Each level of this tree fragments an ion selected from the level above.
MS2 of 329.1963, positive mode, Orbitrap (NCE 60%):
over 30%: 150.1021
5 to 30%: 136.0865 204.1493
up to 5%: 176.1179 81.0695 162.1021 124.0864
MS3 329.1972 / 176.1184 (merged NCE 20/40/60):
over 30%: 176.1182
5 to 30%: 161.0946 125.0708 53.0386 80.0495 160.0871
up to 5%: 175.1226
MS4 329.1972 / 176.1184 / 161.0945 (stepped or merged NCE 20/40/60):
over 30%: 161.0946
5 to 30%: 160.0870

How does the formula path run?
C18H25N4O2+, minus C8H11NO2 gives C10H14N3+, minus CH3 gives C9H11N3+
Determine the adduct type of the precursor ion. [M+H]+. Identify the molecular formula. C18H24N4O2. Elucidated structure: c1nc(N2CCCC(COc3cccc(OC)n3)C2)ncc1CC.
